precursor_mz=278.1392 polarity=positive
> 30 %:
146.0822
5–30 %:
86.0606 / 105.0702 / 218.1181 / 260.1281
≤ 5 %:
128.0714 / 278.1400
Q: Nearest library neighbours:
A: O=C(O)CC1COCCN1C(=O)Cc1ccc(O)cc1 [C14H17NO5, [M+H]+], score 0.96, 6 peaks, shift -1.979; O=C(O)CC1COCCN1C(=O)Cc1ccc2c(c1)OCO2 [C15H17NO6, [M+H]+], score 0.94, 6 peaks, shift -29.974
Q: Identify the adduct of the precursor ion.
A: [M+H]+
Q: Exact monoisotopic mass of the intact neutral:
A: 277.1314
Q: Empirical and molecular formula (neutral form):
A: C15H19NO4
Q: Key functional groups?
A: carboxylic acid, amide, benzene ring, morpholine
Q: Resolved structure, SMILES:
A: Cc1ccc(CC(=O)N2CCOCC2CC(=O)O)cc1
Q: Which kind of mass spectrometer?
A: Bruker timsTOF Pro 2
Q: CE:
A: 20 eV
Q: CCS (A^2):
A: 162.3
